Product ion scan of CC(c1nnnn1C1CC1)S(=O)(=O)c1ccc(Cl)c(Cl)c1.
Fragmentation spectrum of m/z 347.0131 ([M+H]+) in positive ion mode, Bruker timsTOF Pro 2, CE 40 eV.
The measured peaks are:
  77.0389;13
  94.0656;51
  110.9998;20
  138.0900;38
  144.9609;23
  164.9329;21
  172.9917;13
  192.9280;100
Ion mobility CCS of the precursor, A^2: 173.4
